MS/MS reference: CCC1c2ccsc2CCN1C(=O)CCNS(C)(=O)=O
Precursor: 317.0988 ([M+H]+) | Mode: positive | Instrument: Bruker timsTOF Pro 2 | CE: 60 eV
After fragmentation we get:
strong (>30%): 97.011 [C5H5S+] 117.070 111.027 [C6H7S+] 135.027 [C8H7S+] 115.055 123.027 [C7H7S+] 91.054 136.034 [C8H8S+]
